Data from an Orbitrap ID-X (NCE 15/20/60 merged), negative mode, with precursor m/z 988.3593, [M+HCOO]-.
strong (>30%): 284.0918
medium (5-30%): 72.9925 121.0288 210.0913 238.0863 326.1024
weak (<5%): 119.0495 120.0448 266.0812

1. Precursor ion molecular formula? C51H58NO19-
2. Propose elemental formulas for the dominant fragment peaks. 284.0918 C16H14NO4-, 266.0812 C16H12NO3-, 238.0863 C15H12NO2-, 210.0913 C14H12NO-, 121.0288 C7H5O2-, 119.0495 C8H7O-
3. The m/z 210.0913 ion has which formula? C14H12NO-
4. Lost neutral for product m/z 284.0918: C35H44O15
5. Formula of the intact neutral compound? C50H57NO17
6. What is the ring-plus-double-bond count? 23
7. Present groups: ester; amide; ketone; alcohol; glycoside; benzene ring
8. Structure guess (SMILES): CC(=O)OC12COC1CC(OC1OCC(O)C(O)C1O)C1(C)C(=O)C(O)C3=C(C)C(OC(=O)C(O)C(NC(=O)c4ccccc4)c4ccccc4)CC(O)(C(OC(=O)c4ccccc4)C21)C3(C)C
9. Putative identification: 10-Deacetyl-7-xylosyl Paclitaxel
10. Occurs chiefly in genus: Taxus
